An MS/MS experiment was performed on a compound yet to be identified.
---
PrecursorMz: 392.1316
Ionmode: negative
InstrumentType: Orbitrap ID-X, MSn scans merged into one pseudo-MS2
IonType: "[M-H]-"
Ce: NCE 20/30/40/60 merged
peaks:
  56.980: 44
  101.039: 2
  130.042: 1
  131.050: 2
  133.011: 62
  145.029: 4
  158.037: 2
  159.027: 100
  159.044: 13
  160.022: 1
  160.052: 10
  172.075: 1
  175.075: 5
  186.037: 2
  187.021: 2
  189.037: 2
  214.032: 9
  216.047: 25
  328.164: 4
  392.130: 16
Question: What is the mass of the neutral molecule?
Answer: 393.1399
Question: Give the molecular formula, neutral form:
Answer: C23H23NO3S
Question: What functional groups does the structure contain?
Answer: amide, alcohol, methoxy, benzene ring, thiophene
Question: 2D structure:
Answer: COc1ccc2c(c1)CCCC2(O)CNC(=O)c1ccc(-c2ccsc2)cc1
